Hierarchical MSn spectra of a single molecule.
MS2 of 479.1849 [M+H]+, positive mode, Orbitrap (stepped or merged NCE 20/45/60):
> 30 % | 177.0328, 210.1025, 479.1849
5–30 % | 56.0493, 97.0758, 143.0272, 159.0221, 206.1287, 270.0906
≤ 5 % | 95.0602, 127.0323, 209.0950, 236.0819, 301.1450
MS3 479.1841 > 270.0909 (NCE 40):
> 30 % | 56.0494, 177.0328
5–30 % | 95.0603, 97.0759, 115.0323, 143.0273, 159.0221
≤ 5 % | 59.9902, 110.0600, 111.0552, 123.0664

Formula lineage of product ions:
C24H27N6O3S+ -(C13H11N3)-> C11H16N3O3S+
Proposed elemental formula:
C24H26N6O3S
Q: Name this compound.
N-[4-(1H-1,3-BENZODIAZOL-2-YL)PHENYL]-1-[(1-ETHYL-1H-IMIDAZOL-4-YL)SULFONYL]PIPERIDINE-3-CARBOXAMIDE
Best-matching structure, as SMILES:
CCn1cnc(S(=O)(=O)N2CCCC(C(=O)Nc3ccc(-c4nc5ccccc5[nH]4)cc3)C2)c1
